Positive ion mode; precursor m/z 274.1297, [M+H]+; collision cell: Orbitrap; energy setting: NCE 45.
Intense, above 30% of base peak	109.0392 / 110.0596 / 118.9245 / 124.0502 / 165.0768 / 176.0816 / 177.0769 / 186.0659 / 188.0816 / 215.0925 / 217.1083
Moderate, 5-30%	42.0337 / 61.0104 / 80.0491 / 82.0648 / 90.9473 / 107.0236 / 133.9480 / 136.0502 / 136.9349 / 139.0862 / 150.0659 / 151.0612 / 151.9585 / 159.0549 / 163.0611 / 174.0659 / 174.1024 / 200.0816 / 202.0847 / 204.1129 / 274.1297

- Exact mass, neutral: 273.1226
- Which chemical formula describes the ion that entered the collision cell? C13H16N5O2+
- Base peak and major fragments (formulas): 217.1083 C11H13N4O+, 188.0816 C10H10N3O+, 186.0659 C10H8N3O+, 177.0769 C8H9N4O+, 176.0816 C9H10N3O+, 165.0768 C7H9N4O+, 110.0596 C6H8NO+, 109.0392 C5H5N2O+
- What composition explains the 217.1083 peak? C11H13N4O+
- Single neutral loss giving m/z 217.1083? C2H3NO
- Molecular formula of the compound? C13H15N5O2
- In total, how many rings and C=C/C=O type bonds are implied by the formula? 9
- What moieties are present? lactam; aniline nitrogen; pyrrolidine; pyrimidine
- Proposed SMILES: Cc1noc2ncnc(N3CCC4(CNC(=O)C4)C3)c12
